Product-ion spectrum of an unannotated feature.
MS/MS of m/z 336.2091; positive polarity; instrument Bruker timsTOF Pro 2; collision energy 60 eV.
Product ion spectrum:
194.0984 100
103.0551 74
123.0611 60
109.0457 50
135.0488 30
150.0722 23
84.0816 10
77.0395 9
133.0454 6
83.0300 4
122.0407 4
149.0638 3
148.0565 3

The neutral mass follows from [M+H]+ as 336.2091 - 1.0073 = 335.2018 Da.
How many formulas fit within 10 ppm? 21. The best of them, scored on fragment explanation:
C18H26FN3O2 +2.7 ppm, 96%
C13H24F3N7 -8.1 ppm, 41%
C23H26FN -9.3 ppm, 69%
Record: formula C18H26FN3O2; mass accuracy +2.7 ppm; RDBE 7; chosen by fragment support.
Can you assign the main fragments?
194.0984 C11H13FNO+, loss of C7H14N2O
150.0722 C9H9FN+, loss of C9H18N2O2
149.0638 C9H8FN+, loss of C9H19N2O2
135.0488 C8H6FN+, loss of C10H21N2O2
133.0454 C9H6F+, loss of C9H21N3O2
122.0407 C7H5FN+, loss of C11H22N2O2
109.0457 C7H6F+, loss of C11H21N3O2; fluorobenzyl
84.0816 C5H10N+, loss of C13H17FN2O2; tetrahydropyridinium (piperidine type)
Pieces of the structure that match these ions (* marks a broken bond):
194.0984 *C(c1cccc(F)c1)N1CCOCC1
109.0457 *C(*)c1cccc(F)c1
Solution: 2-(3-fluorophenyl)-1-[3-(methylamino)piperidin-1-yl]-2-(morpholin-4-yl)ethan-1-one (C18H26FN3O2), SMILES CNC1CCCN(C(=O)C(c2cccc(F)c2)N2CCOCC2)C1.
